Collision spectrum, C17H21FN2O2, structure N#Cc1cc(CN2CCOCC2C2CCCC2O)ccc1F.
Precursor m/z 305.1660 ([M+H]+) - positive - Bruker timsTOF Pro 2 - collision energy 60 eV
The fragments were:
107.030 38
108.027 8
134.041 100
